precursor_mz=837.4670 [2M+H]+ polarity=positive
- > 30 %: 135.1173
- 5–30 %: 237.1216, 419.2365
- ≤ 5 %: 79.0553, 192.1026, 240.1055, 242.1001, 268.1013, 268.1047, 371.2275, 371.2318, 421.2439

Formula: C23H34N2O3S
What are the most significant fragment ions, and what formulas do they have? 419.2365 C23H35N2O3S+, 268.1013 C13H18NO3S+, 135.1173 C10H15+
Enter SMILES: CSCCC(C(=O)NC12CC3CC(CC(C3)C1)C2)N1C(=O)C2CCCCC2C1=O
Which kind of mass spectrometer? Bruker timsTOF Pro 2
Collision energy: 60 eV
Collision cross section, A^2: 289.1
